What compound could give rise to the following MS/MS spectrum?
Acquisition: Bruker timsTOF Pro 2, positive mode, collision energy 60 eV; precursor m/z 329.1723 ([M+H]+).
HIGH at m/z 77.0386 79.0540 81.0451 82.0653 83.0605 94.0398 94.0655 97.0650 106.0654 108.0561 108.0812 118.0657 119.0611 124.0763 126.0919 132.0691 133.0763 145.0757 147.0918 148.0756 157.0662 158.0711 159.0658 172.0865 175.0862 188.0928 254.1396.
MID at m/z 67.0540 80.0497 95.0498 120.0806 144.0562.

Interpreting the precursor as [M+H]+ gives M = 329.1723 - 1.0073, i.e. 328.1650 Da.
41 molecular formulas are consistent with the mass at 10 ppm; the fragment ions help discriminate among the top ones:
C16H20N6O2 +0.8 ppm, 100%
C14H25N4O3P -4.3 ppm, 87%
C14H19F3N6 +8.2 ppm, 91%
C16H25FN2O2S +9.0 ppm, 91%
Fragment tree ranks C16H20N6O2 first (+0.8 ppm, RDBE 10).
Assigned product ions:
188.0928 C9H10N5+, loss of C7H11NO2
172.0865 C10H10N3+, loss of C6H11N3O2
133.0763 C8H9N2+, loss of C8H12N4O2
126.0919 C7H12NO+, loss of C9H9N5O
118.0657 C8H8N+, loss of C8H13N5O2
97.0650 C6H9O+, loss of C10H12N6O
94.0655 C6H8N+, loss of C10H13N5O2
Fragment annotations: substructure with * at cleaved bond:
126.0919 *N1CC2COCCC2(*)C1
The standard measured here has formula C16H20N6O2 and structure Cc1nccn1-c1cncc(N2CC3COCCC3(C(N)=O)C2)n1.
